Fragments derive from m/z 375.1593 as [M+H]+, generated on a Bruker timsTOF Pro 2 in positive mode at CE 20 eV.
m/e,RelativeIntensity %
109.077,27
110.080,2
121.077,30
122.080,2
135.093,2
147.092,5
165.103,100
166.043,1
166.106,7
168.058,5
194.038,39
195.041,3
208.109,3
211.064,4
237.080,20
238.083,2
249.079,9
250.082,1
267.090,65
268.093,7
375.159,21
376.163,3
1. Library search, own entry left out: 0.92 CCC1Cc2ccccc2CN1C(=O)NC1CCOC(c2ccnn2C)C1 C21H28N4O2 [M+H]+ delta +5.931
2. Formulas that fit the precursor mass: C21H23FO5 (-2.5 ppm), C19H23ClN4O2 (+2.9 ppm), C15H29Cl2FN2O3 (-5.1 ppm); 99 CHNOPSFCl formulas within 10 ppm
3. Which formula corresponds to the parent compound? C19H23ClN4O2
4. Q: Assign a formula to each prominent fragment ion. 267.090 C13H16ClN2O2+; 194.038 C10H9ClNO+; 165.103 C9H13N2O+
5. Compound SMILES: Cn1nccc1C1CC(NC(=O)N2CCc3cccc(Cl)c3C2)CCO1
